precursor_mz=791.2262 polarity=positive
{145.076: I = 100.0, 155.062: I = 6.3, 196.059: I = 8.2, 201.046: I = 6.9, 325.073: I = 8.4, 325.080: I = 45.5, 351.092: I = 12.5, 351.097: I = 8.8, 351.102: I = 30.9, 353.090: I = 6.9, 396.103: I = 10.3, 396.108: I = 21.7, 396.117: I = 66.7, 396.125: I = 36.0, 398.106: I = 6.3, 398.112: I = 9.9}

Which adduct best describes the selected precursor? [2M+H]+. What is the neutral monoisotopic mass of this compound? 395.1104. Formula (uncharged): C21H18FN3O2S. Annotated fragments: 201.046 C11H6FN2O+; 196.059 C10H11FNS+; 145.076 C9H9N2+. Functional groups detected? amide, lactam, thioether, benzene ring, pyridine, aryl fluoride. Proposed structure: O=C(Nc1ccc2ccccc2n1)C1CSC(Cc2ccccc2F)C(=O)N1. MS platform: Bruker timsTOF Pro 2. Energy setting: 60 eV. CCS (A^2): 261.4.
